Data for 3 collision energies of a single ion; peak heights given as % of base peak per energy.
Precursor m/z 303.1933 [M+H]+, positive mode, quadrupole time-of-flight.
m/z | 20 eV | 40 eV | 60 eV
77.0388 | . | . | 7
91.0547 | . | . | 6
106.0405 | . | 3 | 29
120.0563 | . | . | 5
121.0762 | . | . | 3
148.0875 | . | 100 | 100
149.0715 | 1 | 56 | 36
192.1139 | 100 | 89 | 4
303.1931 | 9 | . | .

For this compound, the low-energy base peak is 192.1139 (C10H14N3O+) and the high-energy base peak is 148.0875 (C8H10N3+).
Question: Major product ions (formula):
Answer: 192.1139 C10H14N3O+, 149.0715 C8H9N2O+, 148.0875 C8H10N3+, 106.0405 C5H4N3+
Question: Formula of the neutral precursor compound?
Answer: C15H22N6O
Question: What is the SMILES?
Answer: CC(C)c1nncn1CCNC(=O)c1[nH]nc2c1CCCC2
